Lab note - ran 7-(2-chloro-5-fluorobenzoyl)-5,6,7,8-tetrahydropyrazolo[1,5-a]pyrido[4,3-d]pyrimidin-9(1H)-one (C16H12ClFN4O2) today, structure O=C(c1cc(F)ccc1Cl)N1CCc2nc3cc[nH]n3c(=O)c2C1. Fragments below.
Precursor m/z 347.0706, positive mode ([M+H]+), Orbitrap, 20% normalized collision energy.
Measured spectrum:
- [156.9850,88] <C7H3ClFO+>
- [162.0660,53] <C8H8N3O+>
- [174.0116,37] <C7H6ClFNO+>
- [174.0662,999] <C9H8N3O+>
- [347.0703,933] <C16H13ClFN4O2+>
